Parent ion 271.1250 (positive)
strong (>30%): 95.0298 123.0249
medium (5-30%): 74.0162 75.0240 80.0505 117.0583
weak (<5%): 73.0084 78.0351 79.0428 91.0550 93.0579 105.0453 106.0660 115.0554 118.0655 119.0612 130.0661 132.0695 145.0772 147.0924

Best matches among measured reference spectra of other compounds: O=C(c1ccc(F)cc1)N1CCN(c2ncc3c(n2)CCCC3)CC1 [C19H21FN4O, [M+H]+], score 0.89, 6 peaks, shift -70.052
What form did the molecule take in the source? [M+H]+
Formula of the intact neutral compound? C16H15FN2O
Annotated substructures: amide; benzene ring; pyridine; pyrrolidine; aryl fluoride
What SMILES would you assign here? O=C(c1ccccc1F)N1CCCC1c1cccnc1
Instrument: Bruker timsTOF Pro 2
CE: 60 eV
CCS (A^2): 162.5
